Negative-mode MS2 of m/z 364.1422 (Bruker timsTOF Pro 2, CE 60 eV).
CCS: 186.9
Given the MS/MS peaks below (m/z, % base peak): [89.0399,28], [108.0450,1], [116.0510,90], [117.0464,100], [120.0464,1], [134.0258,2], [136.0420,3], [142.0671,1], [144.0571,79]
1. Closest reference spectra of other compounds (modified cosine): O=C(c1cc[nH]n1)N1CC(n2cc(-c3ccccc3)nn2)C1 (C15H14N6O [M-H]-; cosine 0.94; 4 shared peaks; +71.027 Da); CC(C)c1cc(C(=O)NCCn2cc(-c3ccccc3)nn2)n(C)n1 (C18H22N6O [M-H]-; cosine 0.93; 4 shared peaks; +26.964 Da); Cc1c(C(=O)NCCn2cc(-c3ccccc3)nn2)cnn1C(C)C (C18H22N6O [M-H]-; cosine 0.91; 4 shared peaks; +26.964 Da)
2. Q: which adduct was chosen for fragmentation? [M-H]-
3. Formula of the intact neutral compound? C19H19N5O3
4. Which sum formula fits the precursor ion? C19H18N5O3-
5. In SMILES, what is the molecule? CC(NC(=O)c1ccoc1)C(=O)N1CC(n2cc(-c3ccccc3)nn2)C1
